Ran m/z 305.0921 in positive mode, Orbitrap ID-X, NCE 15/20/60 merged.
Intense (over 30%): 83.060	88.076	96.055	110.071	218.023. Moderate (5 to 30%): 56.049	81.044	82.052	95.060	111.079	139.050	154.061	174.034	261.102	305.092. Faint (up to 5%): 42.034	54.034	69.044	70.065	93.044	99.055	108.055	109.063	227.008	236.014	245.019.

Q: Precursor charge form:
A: [M+H]+
Q: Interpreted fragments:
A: 218.023 C6H8N3O4S+; 110.071 C5H8N3+; 96.055 C4H6N3+; 88.076 C4H10NO+; 83.060 C4H7N2+
Q: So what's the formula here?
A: C10H16N4O5S
Q: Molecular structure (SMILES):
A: O=C(O)C(NS(=O)(=O)N1CCOCC1)c1ccnn1C
